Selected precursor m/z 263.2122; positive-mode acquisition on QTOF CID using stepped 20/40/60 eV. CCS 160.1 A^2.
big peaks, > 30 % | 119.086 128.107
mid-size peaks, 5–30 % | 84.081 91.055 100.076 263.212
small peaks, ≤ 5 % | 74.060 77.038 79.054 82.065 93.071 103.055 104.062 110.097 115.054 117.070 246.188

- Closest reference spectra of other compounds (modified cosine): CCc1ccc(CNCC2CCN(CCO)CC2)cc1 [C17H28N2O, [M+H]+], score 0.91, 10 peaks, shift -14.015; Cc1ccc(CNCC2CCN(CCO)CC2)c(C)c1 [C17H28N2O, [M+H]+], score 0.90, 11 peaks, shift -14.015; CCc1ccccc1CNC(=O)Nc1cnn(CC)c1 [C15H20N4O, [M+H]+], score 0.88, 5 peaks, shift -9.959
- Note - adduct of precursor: [M+H]+
- What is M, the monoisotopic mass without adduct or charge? 262.2045
- Formulas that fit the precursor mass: C16H26N2O (+1.6 ppm), C14H31O2P (-4.7 ppm), C9H23FN8 (+7.4 ppm); 5 CHNOPSFCl formulas within 10 ppm
- Predicted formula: C16H26N2O
- Top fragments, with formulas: 128.107 C7H14NO+, 119.086 C9H11+, 91.055 C7H7+
- Which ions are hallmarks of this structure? 91.055 = benzyl/tropylium, 84.081 = tetrahydropyridinium (piperidine type), 77.038 = phenyl
- Library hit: 2-(3-{[(2,4-dimethylphenyl)methyl]amino}piperidin-1-yl)ethan-1-ol
- Structure, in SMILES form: Cc1ccc(CNC2CCCN(CCO)C2)c(C)c1
